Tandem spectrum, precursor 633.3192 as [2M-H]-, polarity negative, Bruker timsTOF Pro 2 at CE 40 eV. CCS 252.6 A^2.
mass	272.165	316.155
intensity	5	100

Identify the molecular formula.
C18H23NO4
Fragment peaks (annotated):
316.155 C18H22NO4-, 272.165 C17H22NO2-
Which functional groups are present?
carboxylic acid; amide; methoxy; benzene ring; piperidine
Putative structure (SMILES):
COc1cc(C(=O)N2CCC(C(=O)O)C3CCCC32)ccc1C
